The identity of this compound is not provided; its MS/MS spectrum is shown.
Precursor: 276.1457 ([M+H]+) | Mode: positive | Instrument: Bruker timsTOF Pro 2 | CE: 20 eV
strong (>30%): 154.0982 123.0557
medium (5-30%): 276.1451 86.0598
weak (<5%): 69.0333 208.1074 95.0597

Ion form [M+H]+; neutral M computed as 276.1457 - 1.0073 = 275.1384.
Q: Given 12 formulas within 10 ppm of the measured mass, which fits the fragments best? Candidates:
C13H17N5O2 +0.7 ppm, 100%
C8H20F3N5S -2.6 ppm, 95%
C10H18FN5O3 -3.4 ppm, 98%
C11H22N3O3P -5.3 ppm, 98%
C11H16F3N5 +9.6 ppm, 100%
No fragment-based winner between C13H17N5O2 and C11H16F3N5; C13H17N5O2 is assigned (+0.7 ppm, RDBE 8).
MS2 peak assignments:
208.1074 C10H14N3O2+, loss of C3H4N2
154.0982 C7H12N3O+, loss of C6H6N2O
123.0557 C6H7N2O+, loss of C7H11N3O
86.0598 C4H8NO+, loss of C9H10N4O
69.0333 C4H5O+, loss of C9H13N5O
Substructure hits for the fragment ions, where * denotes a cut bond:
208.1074 *C1C(O)CC1NC(=O)Cc1ccnn1C
154.0982 *NC1CC(O)C1n1cccn1
123.0557 *C(=O)Cc1ccnn1C
86.0598 *NC1CC(O)C1*
The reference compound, Cn1nccc1CC(=O)NC1CC(O)C1n1cccn1, has the formula C13H17N5O2.
